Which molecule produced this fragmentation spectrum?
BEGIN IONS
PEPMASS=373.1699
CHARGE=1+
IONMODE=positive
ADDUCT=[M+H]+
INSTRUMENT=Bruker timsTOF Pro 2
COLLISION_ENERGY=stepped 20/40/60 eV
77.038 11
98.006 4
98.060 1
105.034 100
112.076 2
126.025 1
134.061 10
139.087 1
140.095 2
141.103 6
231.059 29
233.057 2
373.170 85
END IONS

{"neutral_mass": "372.1620", "precursor_ion": "C19H25N4O2S+", "fragments": "231.059 C12H11N2OS+, 141.103 C7H13N2O+, 134.061 C8H8NO+, 105.034 C7H5O+, 98.006 C4H4NS+, 77.038 C6H5+", "diagnostic_ions": "105.034 = benzoyl; 77.038 = phenyl", "formula": "C19H24N4O2S", "rdbe": "10", "groups": "amide, tertiary amine, benzene ring, piperazine, morpholine, thiazole", "smiles": "C1OCCN2CCN(Cc3csc(CNC(=O)c4ccccc4)n3)CC12"}
